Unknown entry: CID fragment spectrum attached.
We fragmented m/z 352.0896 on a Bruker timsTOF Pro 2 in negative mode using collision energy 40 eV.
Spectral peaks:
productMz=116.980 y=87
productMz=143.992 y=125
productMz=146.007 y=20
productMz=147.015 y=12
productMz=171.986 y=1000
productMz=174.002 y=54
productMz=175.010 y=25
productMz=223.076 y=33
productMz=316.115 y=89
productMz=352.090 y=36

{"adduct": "[M-H]-", "formula": "C16H20ClN3O2S", "smiles": "CC(O)CN1CCN(C(=O)c2c[nH]cc2-c2ccc(Cl)s2)CC1", "name": "(2S)-1-{4-[4-(5-chlorothiophen-2-yl)-1H-pyrrole-3-carbonyl]piperazin-1-yl}propan-2-ol"}
